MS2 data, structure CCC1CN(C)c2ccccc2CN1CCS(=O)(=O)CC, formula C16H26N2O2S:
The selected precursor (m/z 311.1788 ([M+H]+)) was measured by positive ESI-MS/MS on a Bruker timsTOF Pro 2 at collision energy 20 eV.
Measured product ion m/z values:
strong (>30%): 174.1278 [C12H16N+] 190.0897 [C8H16NO2S+] 311.1787 [C16H27N2O2S+]
medium (5-30%): 134.0965 [C9H12N+] 162.1279 [C11H16N+] 176.1435 [C12H18N+] 192.1055 [C8H18NO2S+]
weak (<5%): 97.0885 [C6H11N+] 159.1047 [C11H13N+] 178.0900 [C7H16NO2S+] 190.1468 [C12H18N2+] 206.1207 [C9H20NO2S+]
